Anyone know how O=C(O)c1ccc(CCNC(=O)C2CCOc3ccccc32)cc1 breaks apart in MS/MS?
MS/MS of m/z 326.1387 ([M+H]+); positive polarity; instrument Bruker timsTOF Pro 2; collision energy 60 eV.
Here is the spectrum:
mz:105.071 ab:1.00 (C8H9+)
mz:103.055 ab:0.41 (C8H7+)
mz:77.039 ab:0.26 (C6H5+)
mz:79.055 ab:0.23 (C6H7+)
mz:133.066 ab:0.20 (C9H9O+)
mz:131.049 ab:0.09 (C9H7O+)
mz:91.054 ab:0.04 (C7H7+)
mz:115.054 ab:0.03 (C9H7+)
mz:105.034 ab:0.03 (C7H5O+)
